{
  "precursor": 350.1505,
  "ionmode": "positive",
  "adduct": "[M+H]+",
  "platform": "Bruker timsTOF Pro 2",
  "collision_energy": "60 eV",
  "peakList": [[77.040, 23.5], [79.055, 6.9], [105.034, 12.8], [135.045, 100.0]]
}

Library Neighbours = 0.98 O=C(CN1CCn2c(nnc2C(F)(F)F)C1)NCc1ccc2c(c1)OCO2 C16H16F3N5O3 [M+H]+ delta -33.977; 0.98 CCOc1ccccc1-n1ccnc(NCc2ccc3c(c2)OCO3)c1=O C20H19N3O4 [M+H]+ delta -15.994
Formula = C20H19N3O3
Fragments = 135.045 C8H7O2+, 105.034 C7H5O+, 79.055 C6H7+, 77.040 C6H5+
Diagnostic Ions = 135.045 = methylenedioxybenzyl or methoxybenzoyl; 77.040 = phenyl
Groups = amide, benzene ring, pyrazole
Smiles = CC(C(=O)N(Cc1ccc2c(c1)OCO2)c1ccccc1)n1cccn1
